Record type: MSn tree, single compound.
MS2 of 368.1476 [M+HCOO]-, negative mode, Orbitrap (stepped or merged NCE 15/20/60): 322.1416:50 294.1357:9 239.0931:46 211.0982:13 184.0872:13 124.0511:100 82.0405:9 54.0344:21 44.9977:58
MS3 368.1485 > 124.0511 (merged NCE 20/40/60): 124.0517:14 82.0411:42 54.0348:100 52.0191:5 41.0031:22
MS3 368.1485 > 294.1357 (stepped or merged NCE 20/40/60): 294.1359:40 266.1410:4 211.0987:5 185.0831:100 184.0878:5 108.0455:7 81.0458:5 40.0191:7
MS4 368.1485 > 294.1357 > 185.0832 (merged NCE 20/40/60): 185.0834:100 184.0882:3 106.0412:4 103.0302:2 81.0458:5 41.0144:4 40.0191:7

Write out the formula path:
C17H18N7O3- -(C12H12N4O2)-> C5H6N3O-
Empirical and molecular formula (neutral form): C16H17N7O. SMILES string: Cc1cc(N2CC(O)(c3cnnn3C)C2)nc(-c2ccccn2)n1.
